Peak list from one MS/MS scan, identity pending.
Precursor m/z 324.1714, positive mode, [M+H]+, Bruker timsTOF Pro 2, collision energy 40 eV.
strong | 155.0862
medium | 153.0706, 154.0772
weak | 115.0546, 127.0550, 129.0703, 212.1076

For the [M+H]+ case the neutral comes to 324.1714 - 1.0073 = 323.1641 Da.
28 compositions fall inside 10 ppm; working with C19H21N3O2 (+2.3 ppm; RDBE 11).
Peak-by-peak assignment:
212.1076 C14H14NO+, loss of C5H8N2O
155.0862 C12H11+, loss of C7H11N3O2
154.0772 C12H10+, loss of C7H12N3O2
153.0706 C12H9+, loss of C7H13N3O2
129.0703 C10H9+, loss of C9H13N3O2
Here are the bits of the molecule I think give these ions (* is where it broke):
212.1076 *C(=O)N(C)CCc1cccc2ccccc12
155.0862 *CCc1cccc2ccccc12
154.0772 *CCc1cccc2ccccc12
153.0706 *CCc1cccc2ccccc12
Annotation: Cc1cc(CNC(=O)N(C)CCc2cccc3ccccc23)on1, C19H21N3O2
